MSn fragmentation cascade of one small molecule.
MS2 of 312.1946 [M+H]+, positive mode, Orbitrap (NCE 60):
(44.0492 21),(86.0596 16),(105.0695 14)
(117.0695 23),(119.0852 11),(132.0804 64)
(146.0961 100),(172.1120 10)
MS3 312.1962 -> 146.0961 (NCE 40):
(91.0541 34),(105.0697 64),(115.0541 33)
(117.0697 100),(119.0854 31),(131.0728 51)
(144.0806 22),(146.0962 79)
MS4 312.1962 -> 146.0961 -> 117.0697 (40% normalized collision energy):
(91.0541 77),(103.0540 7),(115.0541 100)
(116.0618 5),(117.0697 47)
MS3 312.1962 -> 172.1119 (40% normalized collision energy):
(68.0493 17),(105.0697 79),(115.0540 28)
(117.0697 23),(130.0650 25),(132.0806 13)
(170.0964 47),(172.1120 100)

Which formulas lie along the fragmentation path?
C20H26NO2+ -(C10H14O2)-> C10H12N+ -(CH3N)-> C9H9+
C20H26NO2+ -(C8H12O2)-> C12H14N+
FORMULA: C20H25NO2
SMILES: Cc1cccc(C)c1OCC(O)CN1CCc2ccccc2C1
